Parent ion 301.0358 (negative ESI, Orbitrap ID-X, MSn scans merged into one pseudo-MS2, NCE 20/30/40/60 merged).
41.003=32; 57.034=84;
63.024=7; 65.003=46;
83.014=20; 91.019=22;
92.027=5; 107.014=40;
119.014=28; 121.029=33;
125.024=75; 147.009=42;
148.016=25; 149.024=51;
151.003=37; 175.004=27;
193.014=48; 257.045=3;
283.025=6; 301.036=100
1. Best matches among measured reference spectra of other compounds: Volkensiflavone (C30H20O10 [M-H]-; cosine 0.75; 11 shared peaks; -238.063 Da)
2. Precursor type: [M-H]-
3. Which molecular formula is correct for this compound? C15H10O7
4. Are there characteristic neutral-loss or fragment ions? 151.003 = flavonoid A-ring RDA ion (1,3A-)
5. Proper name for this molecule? Viscidulin I
6. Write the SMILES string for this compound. O=c1c(O)c(-c2c(O)cccc2O)oc2cc(O)cc(O)c12
